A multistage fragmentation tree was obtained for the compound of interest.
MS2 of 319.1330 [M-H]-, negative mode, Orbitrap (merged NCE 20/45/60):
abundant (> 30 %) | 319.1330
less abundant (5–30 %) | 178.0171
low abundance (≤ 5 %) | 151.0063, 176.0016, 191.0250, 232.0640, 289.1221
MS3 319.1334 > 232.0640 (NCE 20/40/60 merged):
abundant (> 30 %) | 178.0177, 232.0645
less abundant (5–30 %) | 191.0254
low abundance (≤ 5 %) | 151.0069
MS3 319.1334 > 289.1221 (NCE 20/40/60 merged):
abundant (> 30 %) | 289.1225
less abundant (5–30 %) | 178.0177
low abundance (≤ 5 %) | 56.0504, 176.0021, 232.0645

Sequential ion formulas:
C16H20ClN4O- -(C4H9NO)-> C12H11ClN3-
C16H20ClN4O- -(CH2O)-> C15H18ClN4-
- From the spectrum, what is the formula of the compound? C16H21ClN4O
- Translate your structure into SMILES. Clc1ccc2c(NCCCCN3CCOCC3)ncnc2c1
- Common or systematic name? 7-chloro-N-(4-morpholin-4-ylbutyl)quinazolin-4-amine
